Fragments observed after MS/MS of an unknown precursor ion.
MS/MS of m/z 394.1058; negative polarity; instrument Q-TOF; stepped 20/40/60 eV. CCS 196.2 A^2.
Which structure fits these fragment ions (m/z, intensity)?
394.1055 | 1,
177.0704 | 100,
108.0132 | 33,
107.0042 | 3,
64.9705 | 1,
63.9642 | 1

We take [M-H]-, so the intact neutral weighs 394.1058 + 1.0073 = 395.1131 Da.
Of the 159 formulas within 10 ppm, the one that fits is C15H20F3N3O4S (+1.0 ppm, RDBE 6).
Consistent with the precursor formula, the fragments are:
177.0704 C6H13N2O2S-, loss of C9H6F3NO2
108.0132 C2H6NO2S-, loss of C13H13F3N2O2
Suggested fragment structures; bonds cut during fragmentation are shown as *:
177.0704 *N1CCC(S(=O)(=O)NCC)C1
108.0132 *S(=O)(=O)NCC
Our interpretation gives N-{[4-(difluoromethoxy)-3-fluorophenyl]methyl}-3-(ethylsulfamoyl)pyrrolidine-1-carboxamide (C15H20F3N3O4S): Fc1cc(CNC(=O)N2CCC(S(=O)(=O)NCC)C2)ccc1OC(F)F
